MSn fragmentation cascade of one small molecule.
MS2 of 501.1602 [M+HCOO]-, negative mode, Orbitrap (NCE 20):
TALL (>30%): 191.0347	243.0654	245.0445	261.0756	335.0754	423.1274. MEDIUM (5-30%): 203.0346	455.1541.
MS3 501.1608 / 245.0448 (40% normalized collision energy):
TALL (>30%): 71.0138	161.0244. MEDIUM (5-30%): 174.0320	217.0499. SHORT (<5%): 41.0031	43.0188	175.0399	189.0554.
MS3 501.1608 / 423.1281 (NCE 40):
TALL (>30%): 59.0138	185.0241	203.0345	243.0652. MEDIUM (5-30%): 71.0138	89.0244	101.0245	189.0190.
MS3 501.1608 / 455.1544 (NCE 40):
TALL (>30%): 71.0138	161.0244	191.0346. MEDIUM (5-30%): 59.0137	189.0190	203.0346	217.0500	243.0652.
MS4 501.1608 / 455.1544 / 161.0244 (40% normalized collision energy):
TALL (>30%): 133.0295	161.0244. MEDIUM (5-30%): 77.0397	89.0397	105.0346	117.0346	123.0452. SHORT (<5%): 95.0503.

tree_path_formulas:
C22H29O13-, minus C9H20O8 gives C13H9O5-
C22H29O13-, minus C2H6O3 gives C20H23O10-
C22H29O13-, minus CH2O2 gives C21H27O11-, minus C12H22O8 gives C9H5O3-
formula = C21H28O11
smiles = O(C)c1cc2oc(=O)ccc2cc1C(OC1OC(CO)C(O)C(O)C1O)C(O)C(C)(C)O
